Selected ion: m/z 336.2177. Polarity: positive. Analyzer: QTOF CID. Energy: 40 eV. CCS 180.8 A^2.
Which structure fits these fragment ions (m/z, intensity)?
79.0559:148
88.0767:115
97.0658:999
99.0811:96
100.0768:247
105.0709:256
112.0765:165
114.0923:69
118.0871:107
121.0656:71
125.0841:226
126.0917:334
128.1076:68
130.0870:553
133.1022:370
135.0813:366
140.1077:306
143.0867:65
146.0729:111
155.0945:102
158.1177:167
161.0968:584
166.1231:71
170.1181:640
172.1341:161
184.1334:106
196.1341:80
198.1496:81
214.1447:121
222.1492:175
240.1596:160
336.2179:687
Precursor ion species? [M+H]+. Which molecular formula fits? C19H29NO4. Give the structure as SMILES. Cc1ccc(C)cc1OCC(O)CN1CCOC2(CCOCC2)C1.
